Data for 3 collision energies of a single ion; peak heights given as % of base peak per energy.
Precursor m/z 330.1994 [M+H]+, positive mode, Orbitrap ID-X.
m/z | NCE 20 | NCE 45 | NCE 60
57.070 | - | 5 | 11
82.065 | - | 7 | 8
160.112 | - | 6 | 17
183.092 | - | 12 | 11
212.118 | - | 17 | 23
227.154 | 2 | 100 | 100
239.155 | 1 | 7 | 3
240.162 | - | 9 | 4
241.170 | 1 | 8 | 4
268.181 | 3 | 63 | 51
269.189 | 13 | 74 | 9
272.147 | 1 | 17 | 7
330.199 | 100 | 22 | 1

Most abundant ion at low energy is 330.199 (C19H28N3S+); at high energy it is 227.154 (C15H19N2+).
{"fragments": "272.147 C17H22NS+, 269.189 C17H23N3+, 268.181 C17H22N3+, 227.154 C15H19N2+, 212.118 C13H14N3+, 183.092 C12H11N2+, 160.112 C11H14N+, 57.070 C4H9+", "formula": "C19H27N3S", "smiles": "CC(C)(C)c1ccc(C2=NC3(CCNCC3)N=C2SCC)cc1"}
